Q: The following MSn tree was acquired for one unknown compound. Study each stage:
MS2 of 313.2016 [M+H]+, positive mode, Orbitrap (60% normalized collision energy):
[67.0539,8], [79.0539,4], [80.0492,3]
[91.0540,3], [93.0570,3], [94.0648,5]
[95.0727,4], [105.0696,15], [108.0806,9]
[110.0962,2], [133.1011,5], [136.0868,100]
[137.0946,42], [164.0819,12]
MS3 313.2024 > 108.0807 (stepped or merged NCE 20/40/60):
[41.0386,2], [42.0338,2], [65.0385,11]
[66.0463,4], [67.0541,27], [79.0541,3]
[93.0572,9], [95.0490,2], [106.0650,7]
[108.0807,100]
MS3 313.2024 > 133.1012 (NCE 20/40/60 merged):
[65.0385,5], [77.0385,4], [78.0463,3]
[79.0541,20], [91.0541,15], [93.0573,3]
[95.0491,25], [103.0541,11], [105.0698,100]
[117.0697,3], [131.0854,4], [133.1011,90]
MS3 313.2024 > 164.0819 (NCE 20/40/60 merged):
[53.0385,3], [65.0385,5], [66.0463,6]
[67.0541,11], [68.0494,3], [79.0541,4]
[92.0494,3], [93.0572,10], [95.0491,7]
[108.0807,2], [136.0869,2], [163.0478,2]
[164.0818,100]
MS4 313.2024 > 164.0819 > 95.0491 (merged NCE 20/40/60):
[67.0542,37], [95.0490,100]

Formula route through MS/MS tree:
C18H25N4O+ -(C11H15N3O)-> C7H10N+
C18H25N4O+ -(C8H12N4O)-> C10H13+
C18H25N4O+ -(C10H15N)-> C8H10N3O+ -(C2H3N3)-> C6H7O+
Question: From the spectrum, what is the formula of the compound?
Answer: C18H24N4O
Question: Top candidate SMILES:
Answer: CCc1ccc(CCNC(=O)C2CCCc3nnn(C)c32)cc1
